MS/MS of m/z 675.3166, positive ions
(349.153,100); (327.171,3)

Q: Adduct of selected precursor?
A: [2M+Na]+
Q: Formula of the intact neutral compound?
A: C19H22N2O3
Q: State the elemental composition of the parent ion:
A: C38H44N4NaO6+
Q: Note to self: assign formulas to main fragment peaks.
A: 349.153 C19H22N2NaO3+
Q: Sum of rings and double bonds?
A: 10
Q: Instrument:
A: Bruker timsTOF Pro 2
Q: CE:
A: 20 eV
Q: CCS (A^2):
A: 264.5
